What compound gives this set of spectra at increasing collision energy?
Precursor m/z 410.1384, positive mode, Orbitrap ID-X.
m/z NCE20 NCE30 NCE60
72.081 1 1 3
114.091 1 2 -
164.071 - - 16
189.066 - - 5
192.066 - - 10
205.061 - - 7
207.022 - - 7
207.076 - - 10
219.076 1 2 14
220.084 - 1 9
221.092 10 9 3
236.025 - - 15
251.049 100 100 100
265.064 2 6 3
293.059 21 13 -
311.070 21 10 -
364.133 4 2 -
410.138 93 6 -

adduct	[M+H]+
fragments	293.059 C13H13N2O4S+, 251.049 C11H11N2O3S+, 236.025 C10H8N2O3S+, 221.092 C11H13N2O3+, 219.076 C11H11N2O3+
formula	C18H23N3O6S
smiles	COc1cc2[nH]c(CSCC(=O)NC(C(=O)O)C(C)C)nc(=O)c2cc1OC
name	rac-(2S)-2-[[2-[(6,7-dimethoxy-4-oxo-3H-quinazolin-2-yl)methylsulfanyl]acetyl]amino]-3-methyl-butanoic acid
